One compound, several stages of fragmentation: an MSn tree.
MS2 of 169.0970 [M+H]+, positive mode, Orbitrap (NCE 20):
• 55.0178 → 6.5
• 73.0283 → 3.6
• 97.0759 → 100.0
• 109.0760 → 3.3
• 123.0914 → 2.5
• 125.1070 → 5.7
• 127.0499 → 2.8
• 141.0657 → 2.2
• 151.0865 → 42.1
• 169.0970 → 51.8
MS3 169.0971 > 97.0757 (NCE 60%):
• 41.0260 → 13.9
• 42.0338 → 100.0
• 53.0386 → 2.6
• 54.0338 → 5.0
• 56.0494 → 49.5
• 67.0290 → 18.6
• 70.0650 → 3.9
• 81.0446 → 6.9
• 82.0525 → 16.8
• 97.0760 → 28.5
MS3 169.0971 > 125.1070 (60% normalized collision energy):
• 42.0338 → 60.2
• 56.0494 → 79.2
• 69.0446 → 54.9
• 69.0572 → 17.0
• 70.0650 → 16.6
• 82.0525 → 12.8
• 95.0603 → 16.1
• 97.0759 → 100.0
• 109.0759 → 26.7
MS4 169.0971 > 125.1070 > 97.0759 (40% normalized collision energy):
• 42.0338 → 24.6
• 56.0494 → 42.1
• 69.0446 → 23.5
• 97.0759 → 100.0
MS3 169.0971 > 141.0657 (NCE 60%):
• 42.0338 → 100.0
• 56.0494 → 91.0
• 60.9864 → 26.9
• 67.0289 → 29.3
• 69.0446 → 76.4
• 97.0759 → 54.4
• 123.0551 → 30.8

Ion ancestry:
C8H13N2O2+ -(C3H4O2)-> C5H9N2+
C8H13N2O2+ -(CO2)-> C7H13N2+ -(C2H4)-> C5H9N2+
C8H13N2O2+ -(C2H4)-> C6H9N2O2+
Question: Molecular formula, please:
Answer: C8H12N2O2
Question: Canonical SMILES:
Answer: Cc1cc(C)n(CCC(=O)O)n1
